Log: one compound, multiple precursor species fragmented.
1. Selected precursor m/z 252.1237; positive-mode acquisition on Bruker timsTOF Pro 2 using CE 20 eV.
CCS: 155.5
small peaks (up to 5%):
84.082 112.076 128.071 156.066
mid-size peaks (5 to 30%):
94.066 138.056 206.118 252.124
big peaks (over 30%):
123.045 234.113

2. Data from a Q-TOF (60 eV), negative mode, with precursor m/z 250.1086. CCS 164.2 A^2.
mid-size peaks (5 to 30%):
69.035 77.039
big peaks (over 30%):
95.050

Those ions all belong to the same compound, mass 251.1164 from 252.1237 as [M+H]+; 251.1159 from 250.1086 as [M-H]-.
Formula: C13H17NO4
Fragments: from the [M+H]+ precursor, 234.113 C13H16NO3+; 206.118 C12H16NO2+; 138.056 C7H8NO2+; 123.045 C7H7O2+; 94.066 C6H8N+
Smiles: C1CC(C(=O)O)CN(C(=O)c2ccc(CC)o2)C1
